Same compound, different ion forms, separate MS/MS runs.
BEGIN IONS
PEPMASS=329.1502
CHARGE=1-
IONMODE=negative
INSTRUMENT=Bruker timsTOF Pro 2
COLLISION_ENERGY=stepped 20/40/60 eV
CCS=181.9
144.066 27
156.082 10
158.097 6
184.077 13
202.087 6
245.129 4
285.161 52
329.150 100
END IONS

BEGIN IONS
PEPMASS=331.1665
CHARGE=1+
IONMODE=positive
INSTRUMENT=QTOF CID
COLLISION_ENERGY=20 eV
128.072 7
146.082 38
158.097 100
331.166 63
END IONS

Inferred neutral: 330.1575 from 329.1502 as [M-H]-; 330.1592 from 331.1665 as [M+H]+
What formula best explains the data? C18H22N2O4. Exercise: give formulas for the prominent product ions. from the [M+H]+ precursor, 158.097 C11H12N+, 146.082 C6H12NO3+, 128.072 C6H10NO2+. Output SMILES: CCc1cccc2c(CC(=O)N3CCOC(CC(=O)O)C3)c[nH]c12.
